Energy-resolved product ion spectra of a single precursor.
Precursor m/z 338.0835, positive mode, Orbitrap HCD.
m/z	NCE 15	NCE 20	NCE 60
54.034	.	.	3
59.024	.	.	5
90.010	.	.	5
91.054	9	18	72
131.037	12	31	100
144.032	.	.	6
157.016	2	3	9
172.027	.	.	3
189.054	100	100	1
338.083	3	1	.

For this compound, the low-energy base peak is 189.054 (C6H10ClN4O+) and the high-energy base peak is 131.037 (C5H8ClN2+).
- Adduct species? [M+H]+
- Anyone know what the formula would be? C14H16ClN5OS
- Predicted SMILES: Cc1nn(C)c(C(=O)NNC(=S)NCc2ccccc2)c1Cl
